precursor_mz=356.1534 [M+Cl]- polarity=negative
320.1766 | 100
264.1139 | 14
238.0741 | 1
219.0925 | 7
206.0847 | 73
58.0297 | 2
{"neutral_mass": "321.1841", "candidate_formulas": "C20H23N3O (-0.4 ppm), C10H21F2N9O (+0.9 ppm), C12H27N5O3S (+1.7 ppm), C17H24FN3O2 (-3.9 ppm); 8 CHNOPSFCl formulas within 5 ppm", "formula": "C20H23N3O", "precursor_ion": "C20H23ClN3O-", "fragments": "320.1766 C20H22N3O-, 264.1139 C16H14N3O-, 219.0925 C15H11N2-, 206.0847 C14H10N2-", "smiles": "CC(C)(C)NC(=O)CCc1ccc2nc(-c3ccccc3)[nH]c2c1", "instrument": "Orbitrap ID-X, MSn scans merged into one pseudo-MS2", "collision_energy": "merged NCE 15/20/40/60"}
